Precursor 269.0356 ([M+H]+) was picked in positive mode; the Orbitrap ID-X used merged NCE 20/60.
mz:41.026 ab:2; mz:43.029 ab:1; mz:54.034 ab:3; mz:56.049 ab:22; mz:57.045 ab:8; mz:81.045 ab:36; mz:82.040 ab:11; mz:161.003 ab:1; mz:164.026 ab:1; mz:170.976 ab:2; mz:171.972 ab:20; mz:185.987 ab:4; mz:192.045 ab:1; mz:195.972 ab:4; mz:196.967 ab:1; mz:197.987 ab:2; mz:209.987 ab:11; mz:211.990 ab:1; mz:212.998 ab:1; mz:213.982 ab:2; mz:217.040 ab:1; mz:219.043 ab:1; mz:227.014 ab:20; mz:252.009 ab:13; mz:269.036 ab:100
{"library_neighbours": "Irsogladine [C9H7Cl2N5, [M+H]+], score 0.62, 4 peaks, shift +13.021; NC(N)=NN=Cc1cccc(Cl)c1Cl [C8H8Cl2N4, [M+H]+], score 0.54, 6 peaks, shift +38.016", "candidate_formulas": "C7H13N2O5PS (+0.2 ppm), C11H10Cl2N4 (+0.3 ppm), C10H4N8S (+1.3 ppm), C8H11Cl2FN4O (-4.0 ppm); 22 CHNOPSFCl formulas within 5 ppm", "formula": "C11H10Cl2N4", "neutral_losses": "H3N (ammonia) to 252.009", "groups": "benzene ring, pyrimidine, aryl chloride", "smiles": "CNc1cc(-c2cccc(Cl)c2Cl)nc(N)n1"}
